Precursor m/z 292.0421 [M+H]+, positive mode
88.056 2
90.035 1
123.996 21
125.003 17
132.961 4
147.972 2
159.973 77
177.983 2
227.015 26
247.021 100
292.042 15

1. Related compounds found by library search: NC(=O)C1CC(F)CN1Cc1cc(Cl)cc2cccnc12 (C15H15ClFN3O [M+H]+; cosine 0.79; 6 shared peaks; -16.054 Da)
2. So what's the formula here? C11H12Cl2FN3O
3. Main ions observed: 247.021 C10H10Cl2FN2+
4. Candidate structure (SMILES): NC(=O)C1CC(F)CN1Cc1ncc(Cl)cc1Cl
5. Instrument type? Bruker timsTOF Pro 2
6. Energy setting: 20/40/60 eV combined
7. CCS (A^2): 159.7
